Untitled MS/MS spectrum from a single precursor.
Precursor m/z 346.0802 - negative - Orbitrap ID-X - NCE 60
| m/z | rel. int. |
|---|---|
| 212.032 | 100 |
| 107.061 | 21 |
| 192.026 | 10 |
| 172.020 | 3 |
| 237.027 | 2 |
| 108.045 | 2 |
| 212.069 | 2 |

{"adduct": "[M-H]-", "formula": "C17H12F3N3O2", "smiles": "Cc1ccnc(NC(=O)c2c[nH]c3c(C(F)(F)F)cccc3c2=O)c1"}
